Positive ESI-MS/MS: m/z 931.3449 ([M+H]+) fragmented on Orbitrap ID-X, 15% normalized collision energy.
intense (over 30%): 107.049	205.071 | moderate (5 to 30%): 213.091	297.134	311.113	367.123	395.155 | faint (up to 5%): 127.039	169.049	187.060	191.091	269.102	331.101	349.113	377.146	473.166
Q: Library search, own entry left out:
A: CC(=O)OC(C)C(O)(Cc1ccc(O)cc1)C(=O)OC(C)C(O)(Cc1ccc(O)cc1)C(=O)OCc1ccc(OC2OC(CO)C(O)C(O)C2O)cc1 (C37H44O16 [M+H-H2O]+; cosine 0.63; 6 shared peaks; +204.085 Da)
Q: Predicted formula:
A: C42H58O23
Q: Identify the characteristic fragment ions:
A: 107.049 = hydroxybenzyl
Q: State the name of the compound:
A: Gymnoside III
Q: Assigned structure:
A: OC1C(O)C(CO)OC(Oc2ccc(COC(=O)C(CC(=O)OCc3ccc(OC4OC(CO)C(O)C(O)C4O)cc3)(CC(C)C)OC3OC(COC(C)=O)C(O)C(O)C3O)cc2)C1O
Q: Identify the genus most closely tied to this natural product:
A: Gymnadenia
